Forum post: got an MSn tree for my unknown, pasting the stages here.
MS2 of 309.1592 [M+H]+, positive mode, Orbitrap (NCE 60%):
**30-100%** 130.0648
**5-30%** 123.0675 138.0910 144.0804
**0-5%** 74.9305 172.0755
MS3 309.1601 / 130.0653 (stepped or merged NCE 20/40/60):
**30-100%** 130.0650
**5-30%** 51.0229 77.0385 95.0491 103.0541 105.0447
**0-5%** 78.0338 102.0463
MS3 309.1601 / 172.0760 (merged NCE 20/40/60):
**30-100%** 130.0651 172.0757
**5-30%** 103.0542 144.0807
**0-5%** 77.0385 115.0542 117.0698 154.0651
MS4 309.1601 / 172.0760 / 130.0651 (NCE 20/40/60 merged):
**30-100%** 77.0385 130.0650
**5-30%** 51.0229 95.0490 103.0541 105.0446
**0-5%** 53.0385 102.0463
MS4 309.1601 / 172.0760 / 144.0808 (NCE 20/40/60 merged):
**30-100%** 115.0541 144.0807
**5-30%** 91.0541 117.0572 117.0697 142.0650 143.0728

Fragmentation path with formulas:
C19H21N2O2+, minus C10H13NO2 gives C9H8N+
C19H21N2O2+, minus C8H11NO gives C11H10NO+, minus C2H2O gives C9H8N+
C19H21N2O2+, minus C8H11NO gives C11H10NO+, minus CO gives C10H10N+
Formula	C19H20N2O2
Name	3-(1H-INDOL-4-YL)-N-(2-METHOXY-5-METHYLPHENYL)PROPANAMIDE
Smiles	COc1ccc(C)cc1NC(=O)CCc1cccc2[nH]ccc12
